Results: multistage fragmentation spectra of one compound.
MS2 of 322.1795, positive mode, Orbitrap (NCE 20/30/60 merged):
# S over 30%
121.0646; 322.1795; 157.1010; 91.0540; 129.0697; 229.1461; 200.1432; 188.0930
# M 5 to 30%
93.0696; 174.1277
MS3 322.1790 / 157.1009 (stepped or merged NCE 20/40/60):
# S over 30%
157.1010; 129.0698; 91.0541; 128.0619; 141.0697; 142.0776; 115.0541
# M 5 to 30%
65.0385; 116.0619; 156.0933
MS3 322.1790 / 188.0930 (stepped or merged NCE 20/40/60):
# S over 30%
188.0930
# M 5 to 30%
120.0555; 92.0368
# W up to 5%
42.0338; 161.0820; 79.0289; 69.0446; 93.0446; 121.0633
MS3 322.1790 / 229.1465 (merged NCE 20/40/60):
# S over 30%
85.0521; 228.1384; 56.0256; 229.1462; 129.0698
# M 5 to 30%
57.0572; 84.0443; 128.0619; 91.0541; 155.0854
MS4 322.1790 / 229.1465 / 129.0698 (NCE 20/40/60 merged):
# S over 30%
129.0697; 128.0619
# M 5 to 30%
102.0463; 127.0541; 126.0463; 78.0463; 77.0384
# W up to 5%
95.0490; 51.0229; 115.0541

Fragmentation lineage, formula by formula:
C21H24NO2+, minus C9H11NO2 gives C12H13+
C21H24NO2+, minus C6H5O gives C15H19NO+, minus C5H10NO gives C10H9+
What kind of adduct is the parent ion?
[M+H]+
Which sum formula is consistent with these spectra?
C21H23NO2
Assigned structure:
CC(Oc1ccccc1)C(=O)N1CC2(CC(c3ccccc3)C2)C1
